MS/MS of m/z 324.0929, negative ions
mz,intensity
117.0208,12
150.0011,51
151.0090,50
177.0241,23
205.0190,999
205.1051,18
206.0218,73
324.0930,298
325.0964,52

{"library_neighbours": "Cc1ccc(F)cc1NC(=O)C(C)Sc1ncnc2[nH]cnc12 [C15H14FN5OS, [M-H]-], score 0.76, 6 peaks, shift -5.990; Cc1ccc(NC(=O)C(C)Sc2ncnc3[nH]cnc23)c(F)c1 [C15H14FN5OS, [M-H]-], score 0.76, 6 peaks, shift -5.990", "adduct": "[M-H]-", "neutral_mass": "325.0997", "candidate_formulas": "C12H18ClF2N3O3 (-0.9 ppm), C16H21ClNO2P (+1.0 ppm), C16H15N5OS (+1.4 ppm), C13H22ClFNO3P (-2.5 ppm), C14H20N3O2PS (-3.7 ppm); 59 CHNOPSFCl formulas within 10 ppm", "formula": "C16H15N5OS", "smiles": "CC(Sc1ncnc2[nH]cnc12)C(=O)N1CCc2ccccc21", "instrument": "Bruker timsTOF Pro 2", "collision_energy": "20 eV", "ccs": "177.3"}
